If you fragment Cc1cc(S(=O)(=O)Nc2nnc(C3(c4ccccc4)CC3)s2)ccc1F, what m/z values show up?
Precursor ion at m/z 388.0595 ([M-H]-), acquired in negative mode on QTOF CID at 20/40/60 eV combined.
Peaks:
Big peaks [30-100%]	388.0606 [C18H15FN3O2S2-]	213.0147
Mid-size peaks [5-30%]	173.0084 [C7H6FO2S-]	149.0520
Small peaks [0-5%]	109.0451 [C7H6F-]	103.9678	204.9796
Collision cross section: 191.3
